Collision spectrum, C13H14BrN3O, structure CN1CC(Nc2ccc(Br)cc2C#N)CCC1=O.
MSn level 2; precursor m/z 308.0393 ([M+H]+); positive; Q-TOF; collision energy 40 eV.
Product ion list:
250.998; I=5
234.987; I=9 C10H8BrN2+
155.061; I=37 C10H7N2+
112.076; I=100 C6H10NO+
98.060; I=6 C5H8NO+
84.081; I=60 C5H10N+
82.065; I=6 C5H8N+
81.034; I=6 C5H5O+
70.065; I=8 C4H8N+
